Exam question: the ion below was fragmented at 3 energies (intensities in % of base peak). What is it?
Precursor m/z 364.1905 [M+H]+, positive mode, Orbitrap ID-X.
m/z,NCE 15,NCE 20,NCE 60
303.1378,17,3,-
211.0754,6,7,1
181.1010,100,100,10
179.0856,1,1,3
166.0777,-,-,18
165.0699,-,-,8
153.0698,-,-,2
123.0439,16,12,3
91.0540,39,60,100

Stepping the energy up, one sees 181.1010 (C14H13+) lose its lead to 91.0540 (C7H7+).
- Which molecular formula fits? C23H25NO3
- Identify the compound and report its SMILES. OCCNCc1ccc(OCc2ccccc2)c(OCc2ccccc2)c1
